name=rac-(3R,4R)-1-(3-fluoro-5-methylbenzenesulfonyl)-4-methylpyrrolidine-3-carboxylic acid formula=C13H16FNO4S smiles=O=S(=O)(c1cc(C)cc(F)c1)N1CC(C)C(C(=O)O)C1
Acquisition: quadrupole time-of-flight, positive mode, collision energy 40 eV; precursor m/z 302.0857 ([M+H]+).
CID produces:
Dominant [above 30% of base peak]: 109.0452 | Intermediate [5-30%]: 83.0291 | Minor [below 5%]: 82.0650; 137.0517; 173.0079
